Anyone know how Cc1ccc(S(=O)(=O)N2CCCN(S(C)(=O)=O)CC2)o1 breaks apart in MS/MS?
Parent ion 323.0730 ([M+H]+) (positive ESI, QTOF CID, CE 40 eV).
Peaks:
70.0659 / 19.1 "C4H8N+"
81.0336 / 7.1 "C5H5O+"
82.0650 / 8.6 "C5H8N+"
97.0293 / 44.6
97.0766 / 22.6 "C5H9N2+"
98.0845 / 52.2 "C5H10N2+"
99.0925 / 77.7 "C5H11N2+"
122.0282 / 43.0 "C3H8NO2S+"
134.0284 / 9.6 "C4H8NO2S+"
144.9966 / 27.4 "C5H5O3S+"
163.0547 / 100.0 "C5H11N2O2S+"
177.0700 / 25.4 "C6H13N2O2S+"
